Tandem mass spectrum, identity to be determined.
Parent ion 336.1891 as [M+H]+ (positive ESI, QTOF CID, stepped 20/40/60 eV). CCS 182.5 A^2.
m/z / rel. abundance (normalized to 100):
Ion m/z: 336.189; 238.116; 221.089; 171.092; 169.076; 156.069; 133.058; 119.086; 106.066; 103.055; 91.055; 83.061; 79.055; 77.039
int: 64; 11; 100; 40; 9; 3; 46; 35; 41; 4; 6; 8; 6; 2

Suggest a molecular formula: C18H23F2N3O
Please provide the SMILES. CC(C)(C)CC(=O)NC(Cc1nccn1C(F)F)c1ccccc1
